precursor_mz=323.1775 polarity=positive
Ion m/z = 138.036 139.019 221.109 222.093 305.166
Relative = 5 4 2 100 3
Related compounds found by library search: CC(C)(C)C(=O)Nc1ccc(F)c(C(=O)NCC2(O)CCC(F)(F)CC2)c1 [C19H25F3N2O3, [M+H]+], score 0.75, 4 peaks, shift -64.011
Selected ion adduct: [M+H]+
Which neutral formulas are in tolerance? C19H27ClO2 (+0.8 ppm), C17H23FN2O3 (+3.0 ppm), C13H22N8S (+4.4 ppm), C22H23FO (-9.5 ppm); 30 CHNOPSFCl formulas within 10 ppm
Determine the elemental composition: C17H23FN2O3
Annotate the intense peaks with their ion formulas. 222.093 C12H13FNO2+, 138.036 C7H5FNO+
Tentative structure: CC(C)(C)C(=O)Nc1ccc(F)c(C(=O)NC2CCCOC2)c1
Instrument: Bruker timsTOF Pro 2
Which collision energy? 40 eV
CCS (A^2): 184.2
